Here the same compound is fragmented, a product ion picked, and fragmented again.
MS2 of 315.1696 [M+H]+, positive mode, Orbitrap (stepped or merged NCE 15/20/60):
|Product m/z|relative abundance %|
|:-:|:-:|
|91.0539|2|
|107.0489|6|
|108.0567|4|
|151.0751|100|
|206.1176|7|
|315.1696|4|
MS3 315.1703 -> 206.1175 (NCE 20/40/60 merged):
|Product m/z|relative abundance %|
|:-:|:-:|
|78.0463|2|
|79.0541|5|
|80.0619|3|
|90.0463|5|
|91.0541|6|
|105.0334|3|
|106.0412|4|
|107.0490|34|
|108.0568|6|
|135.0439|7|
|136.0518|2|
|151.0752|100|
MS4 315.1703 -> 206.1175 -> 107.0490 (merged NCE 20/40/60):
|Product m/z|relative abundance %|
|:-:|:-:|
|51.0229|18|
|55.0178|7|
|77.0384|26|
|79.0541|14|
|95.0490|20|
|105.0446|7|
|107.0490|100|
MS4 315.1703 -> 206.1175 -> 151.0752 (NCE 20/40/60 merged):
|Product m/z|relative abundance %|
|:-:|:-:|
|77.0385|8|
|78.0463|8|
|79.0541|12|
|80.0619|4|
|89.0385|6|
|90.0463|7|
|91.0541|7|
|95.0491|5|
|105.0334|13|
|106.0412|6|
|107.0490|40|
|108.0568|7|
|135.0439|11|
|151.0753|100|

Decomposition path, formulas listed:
C18H23N2O3+ -(C6H7NO)-> C12H16NO2+ -(C5H9NO)-> C7H7O+
C18H23N2O3+ -(C6H7NO)-> C12H16NO2+ -(C3H5N)-> C9H11O2+
Formula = C18H22N2O3
Name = 4-({1-[(2,3-dimethoxyphenyl)methyl]azetidin-3-yl}oxy)-2-methylpyridine
Smiles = COc1cccc(CN2CC(Oc3ccnc(C)c3)C2)c1OC
